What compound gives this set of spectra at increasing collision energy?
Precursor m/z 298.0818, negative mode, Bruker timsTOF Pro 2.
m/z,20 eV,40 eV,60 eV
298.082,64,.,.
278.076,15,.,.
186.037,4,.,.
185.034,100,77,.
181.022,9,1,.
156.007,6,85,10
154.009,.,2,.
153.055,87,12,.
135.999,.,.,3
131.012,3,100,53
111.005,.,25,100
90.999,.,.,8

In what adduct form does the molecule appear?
[M-H]-
Identify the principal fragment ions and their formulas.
278.076 C13H10F2N3O2-; 131.012 C6H2F3-; 111.005 C6HF2-
Which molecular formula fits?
C13H12F3N3O2
Putative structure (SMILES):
Fc1cc(CNc2nnc(C3CCCO3)o2)cc(F)c1F
